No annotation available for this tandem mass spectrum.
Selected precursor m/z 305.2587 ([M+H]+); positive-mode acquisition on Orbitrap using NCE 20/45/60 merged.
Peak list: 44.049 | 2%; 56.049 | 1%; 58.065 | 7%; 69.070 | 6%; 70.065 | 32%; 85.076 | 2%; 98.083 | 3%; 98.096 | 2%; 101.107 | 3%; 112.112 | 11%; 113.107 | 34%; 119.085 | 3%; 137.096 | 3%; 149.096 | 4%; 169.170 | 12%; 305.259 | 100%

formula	C19H32N2O
smiles	Cc1ccc(C)c(OCCCCCN2CCN(C)CC2)c1C
